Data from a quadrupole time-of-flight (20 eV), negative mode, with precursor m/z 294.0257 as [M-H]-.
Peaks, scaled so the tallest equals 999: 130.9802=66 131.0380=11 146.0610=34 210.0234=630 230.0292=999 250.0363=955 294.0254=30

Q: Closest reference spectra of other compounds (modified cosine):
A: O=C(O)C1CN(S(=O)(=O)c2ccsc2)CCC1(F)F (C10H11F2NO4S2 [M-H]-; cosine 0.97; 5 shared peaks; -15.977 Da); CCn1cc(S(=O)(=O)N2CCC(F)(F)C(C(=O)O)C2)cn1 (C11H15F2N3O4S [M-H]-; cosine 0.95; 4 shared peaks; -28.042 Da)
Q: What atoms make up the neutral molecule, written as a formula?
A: C10H11F2NO5S
Q: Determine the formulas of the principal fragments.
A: 250.0363 C9H10F2NO3S-, 230.0292 C9H9FNO3S-, 210.0234 C9H8NO3S-
Q: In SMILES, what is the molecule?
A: O=C(O)C1CN(S(=O)(=O)c2ccoc2)CCC1(F)F
